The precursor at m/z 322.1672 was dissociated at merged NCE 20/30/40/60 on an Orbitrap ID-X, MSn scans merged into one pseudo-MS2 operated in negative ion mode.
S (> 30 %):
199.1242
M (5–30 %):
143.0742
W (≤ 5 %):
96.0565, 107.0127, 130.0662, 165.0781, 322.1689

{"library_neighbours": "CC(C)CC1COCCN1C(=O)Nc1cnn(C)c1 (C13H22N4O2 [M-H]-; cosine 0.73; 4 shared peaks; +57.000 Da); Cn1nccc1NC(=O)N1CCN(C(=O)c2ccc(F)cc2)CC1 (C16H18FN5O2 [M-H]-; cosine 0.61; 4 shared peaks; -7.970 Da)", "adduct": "[M-H]-", "candidate_formulas": "C10H22F5N5O (+0.1 ppm), C18H21N5O (-0.4 ppm), C17H25NO5 (+3.7 ppm); 11 CHNOPSFCl formulas within 5 ppm", "formula": "C18H21N5O", "precursor_ion": "C18H20N5O-", "rdbe": "11", "smiles": "CC1=Nc2ccccc2C12CCN(C(=O)Nc1cnn(C)c1)CC2"}
